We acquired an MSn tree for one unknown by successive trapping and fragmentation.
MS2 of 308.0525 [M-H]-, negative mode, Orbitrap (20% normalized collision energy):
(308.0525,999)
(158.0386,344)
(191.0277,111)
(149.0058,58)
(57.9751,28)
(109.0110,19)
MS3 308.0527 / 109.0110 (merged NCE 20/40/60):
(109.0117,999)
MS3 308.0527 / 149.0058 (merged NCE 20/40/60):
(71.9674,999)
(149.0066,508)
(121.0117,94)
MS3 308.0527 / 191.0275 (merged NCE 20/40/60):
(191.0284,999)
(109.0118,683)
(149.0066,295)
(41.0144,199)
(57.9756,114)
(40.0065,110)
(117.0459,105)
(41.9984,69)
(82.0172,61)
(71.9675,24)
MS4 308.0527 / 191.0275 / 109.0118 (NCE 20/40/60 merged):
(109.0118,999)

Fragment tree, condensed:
C13H14N3O2S2-, minus C7H9N3O2S gives C6H5S-
C13H14N3O2S2-, minus C5H9N3OS gives C8H5OS-
formula	C13H15N3O2S2
smiles	CCOCc1nnc(NC(=O)CSc2ccccc2)s1
name	N-[5-(ethoxymethyl)-1,3,4-thiadiazol-2-yl]-2-(phenylthio)acetamide
